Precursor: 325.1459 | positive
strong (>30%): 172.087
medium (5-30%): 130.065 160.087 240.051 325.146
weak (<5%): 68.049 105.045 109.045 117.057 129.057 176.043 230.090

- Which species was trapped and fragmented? [M+H]+
- Formula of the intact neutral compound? C18H17FN4O
- Structure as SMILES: Cn1nc(-c2ccccn2)cc1CNC(=O)Cc1ccc(F)cc1
- MS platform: Orbitrap ID-X
- Collision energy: 45% (normalized)
